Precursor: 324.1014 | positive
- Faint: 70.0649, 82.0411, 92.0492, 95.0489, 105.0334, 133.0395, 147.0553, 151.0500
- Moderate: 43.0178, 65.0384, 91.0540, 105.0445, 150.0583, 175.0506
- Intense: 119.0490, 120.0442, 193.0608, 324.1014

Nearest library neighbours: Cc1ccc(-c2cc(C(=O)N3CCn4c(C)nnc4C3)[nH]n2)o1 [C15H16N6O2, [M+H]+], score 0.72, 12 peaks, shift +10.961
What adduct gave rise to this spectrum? [M+H]+
Which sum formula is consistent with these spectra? C14H17N3O4S
Precursor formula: C14H18N3O4S+
Note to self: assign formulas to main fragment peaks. 175.0506 C9H7N2O2+; 150.0583 C5H12NO2S+; 133.0395 C7H5N2O+; 105.0445 C6H5N2+; 70.0649 C4H8N+; 65.0384 C5H5+
Sum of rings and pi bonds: 8
Identify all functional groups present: amide; sulfone; pyrrolidine; furan; pyrazole
Compound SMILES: Cc1ccc(-c2cc(C(=O)N3CCC(S(C)(=O)=O)C3)n[nH]2)o1
MS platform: Orbitrap ID-X
Which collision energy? stepped or merged NCE 15/20/60
